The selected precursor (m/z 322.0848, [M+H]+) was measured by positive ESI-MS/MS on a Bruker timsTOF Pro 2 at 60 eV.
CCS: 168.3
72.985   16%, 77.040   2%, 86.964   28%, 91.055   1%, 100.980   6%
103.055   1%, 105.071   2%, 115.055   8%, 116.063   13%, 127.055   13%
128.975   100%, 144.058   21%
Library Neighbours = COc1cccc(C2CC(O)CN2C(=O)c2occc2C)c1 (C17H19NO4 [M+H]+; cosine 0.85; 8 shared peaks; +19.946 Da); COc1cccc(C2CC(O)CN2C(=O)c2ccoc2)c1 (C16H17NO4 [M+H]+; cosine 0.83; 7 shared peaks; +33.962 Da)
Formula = C16H16ClNO4
Precursor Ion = C16H17ClNO4+
Fragments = 128.975 C5H2ClO2+; 127.055 C10H7+; 72.985 C3H2Cl+
Diagnostic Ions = 77.040 = phenyl
Groups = amide, alcohol, methoxy, benzene ring, pyrrolidine, furan, aryl chloride
Smiles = COc1cccc(C2CC(O)CN2C(=O)c2ccoc2Cl)c1
Name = 1-(2-chlorofuran-3-carbonyl)-5-(3-methoxyphenyl)pyrrolidin-3-ol
